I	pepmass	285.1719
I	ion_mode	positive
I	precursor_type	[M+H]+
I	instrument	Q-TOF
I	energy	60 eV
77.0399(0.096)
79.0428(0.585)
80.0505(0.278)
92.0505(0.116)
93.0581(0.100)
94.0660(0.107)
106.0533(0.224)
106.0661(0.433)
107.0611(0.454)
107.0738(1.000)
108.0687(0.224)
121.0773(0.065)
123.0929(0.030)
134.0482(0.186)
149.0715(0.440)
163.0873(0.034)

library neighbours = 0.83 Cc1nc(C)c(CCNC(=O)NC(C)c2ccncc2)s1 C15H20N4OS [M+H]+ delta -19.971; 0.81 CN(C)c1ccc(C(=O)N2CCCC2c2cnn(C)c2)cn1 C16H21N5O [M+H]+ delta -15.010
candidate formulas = C16H20N4O (+3.2 ppm), C10H22F2N4O3 (-4.8 ppm), C8H24N6O3S (+5.5 ppm); 16 CHNOPSFCl formulas within 10 ppm
formula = C16H20N4O
smiles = CCC(NC(=O)NCc1ccc(C)nc1)c1ccncc1
